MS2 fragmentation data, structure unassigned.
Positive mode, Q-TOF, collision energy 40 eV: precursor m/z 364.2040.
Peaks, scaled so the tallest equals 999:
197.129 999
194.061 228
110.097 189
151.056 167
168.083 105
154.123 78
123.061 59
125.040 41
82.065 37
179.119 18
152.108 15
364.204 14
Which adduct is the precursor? [M+H]+. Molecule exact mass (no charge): 363.1958. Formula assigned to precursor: C19H27FN3O3+. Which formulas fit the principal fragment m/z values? 197.129 C10H17N2O2+; 194.061 C10H9FNO2+; 168.083 C9H11FNO+; 151.056 C9H8FO+; 110.097 C7H12N+. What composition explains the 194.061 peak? C10H9FNO2+. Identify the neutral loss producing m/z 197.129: C9H10FNO. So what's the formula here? C19H26FN3O3. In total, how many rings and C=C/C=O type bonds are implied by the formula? 8. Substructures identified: secondary amine; urea; benzene ring; piperidine; aryl fluoride. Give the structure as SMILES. O=C(NC1CCOC1C1CCNCC1)N1CCOc2cc(F)ccc2C1. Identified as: rac-8-fluoro-N-[(2R,3S)-2-(piperidin-4-yl)oxolan-3-yl]-2,3,4,5-tetrahydro-1,4-benzoxazepine-4-carboxamide.
